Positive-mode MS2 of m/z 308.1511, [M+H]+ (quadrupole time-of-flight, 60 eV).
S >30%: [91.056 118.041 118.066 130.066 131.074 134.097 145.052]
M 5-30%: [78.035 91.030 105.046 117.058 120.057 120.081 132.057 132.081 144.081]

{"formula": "C17H17N5O", "smiles": "CN1CCN(C(=O)c2nccn3ccnc23)Cc2ccccc21"}
